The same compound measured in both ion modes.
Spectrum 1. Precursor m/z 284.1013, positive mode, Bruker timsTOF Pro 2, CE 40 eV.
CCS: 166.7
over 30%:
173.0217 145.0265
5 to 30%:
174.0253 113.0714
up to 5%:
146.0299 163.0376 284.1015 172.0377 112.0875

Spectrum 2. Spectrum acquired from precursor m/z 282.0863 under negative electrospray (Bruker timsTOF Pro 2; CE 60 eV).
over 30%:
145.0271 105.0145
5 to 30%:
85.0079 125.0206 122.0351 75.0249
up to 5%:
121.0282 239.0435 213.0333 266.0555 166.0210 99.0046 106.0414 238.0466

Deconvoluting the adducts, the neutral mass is 283.0940 from 284.1013 as [M+H]+, 283.0936 from 282.0863 as [M-H]-.
{"formula": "C13H12F3N3O", "fragments": "from the [M+H]+ precursor, 173.0217 C8H4F3O+, 145.0265 C7H4F3+", "smiles": "Cc1cc(NC(=O)c2cccc(C(F)(F)F)c2)n(C)n1"}
